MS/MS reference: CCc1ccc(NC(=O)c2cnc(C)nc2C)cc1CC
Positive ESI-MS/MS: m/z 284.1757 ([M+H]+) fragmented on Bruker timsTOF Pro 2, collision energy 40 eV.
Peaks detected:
80.0500[12]
94.0292[100]
107.0608[29] <C6H7N2+>
109.0766[14] <C6H9N2+>
122.0967[12] <C8H12N+>
135.0557[96] <C7H7N2O+>
198.1286[8]
210.0917[15]
211.0994[12]
213.1030[16]
226.1231[28]
227.1206[14]
